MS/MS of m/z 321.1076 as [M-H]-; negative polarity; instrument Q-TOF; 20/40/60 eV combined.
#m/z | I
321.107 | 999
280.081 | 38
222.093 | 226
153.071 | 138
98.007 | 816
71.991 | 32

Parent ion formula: C19H17N2OS-
What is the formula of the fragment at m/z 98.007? C4H4NS-
Lost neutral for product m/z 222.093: C4H5NS
Elemental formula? C19H18N2OS
In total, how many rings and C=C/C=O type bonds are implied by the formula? 12
Substructures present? amide, benzene ring
Predicted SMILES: Cc1nscc1C(=O)NC(C)c1ccc(-c2ccccc2)cc1
